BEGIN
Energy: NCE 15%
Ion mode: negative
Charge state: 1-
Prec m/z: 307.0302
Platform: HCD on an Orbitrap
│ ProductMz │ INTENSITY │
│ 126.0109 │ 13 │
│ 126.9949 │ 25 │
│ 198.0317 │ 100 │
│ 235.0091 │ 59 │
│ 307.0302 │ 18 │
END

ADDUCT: [M-H]-
CANDIDATE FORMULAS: C15H5F5N2 (+0.6 ppm), C9H7F3N4O5 (+2.0 ppm), C14H13ClN2O2S (-3.7 ppm), C12H12ClF3N2S (+4.2 ppm), C6H15Cl2FN6OS (-4.7 ppm); 41 CHNOPSFCl formulas within 5 ppm
FORMULA: C14H13ClN2O2S
PRECURSOR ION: C14H12ClN2O2S-
FRAGMENTS: 198.0317 C9H9ClNO2-, 126.9949 C6H4ClO-
SMILES: CC(Oc1ccc(Cl)cc1)C(=O)NN=Cc1ccsc1
